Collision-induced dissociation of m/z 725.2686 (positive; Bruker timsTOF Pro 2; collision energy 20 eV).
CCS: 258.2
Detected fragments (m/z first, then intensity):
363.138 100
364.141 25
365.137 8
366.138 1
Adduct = [2M+H]+
Formula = C18H22N2O4S
Precursor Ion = C36H45N4O8S2+
